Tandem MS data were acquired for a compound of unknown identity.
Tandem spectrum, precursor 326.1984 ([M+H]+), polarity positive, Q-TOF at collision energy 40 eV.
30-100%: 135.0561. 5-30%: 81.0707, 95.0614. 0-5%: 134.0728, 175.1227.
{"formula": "C18H23N5O", "smiles": "O=C(NC1CCC(Nc2ccccn2)CC1)c1cc2n(n1)CCC2"}
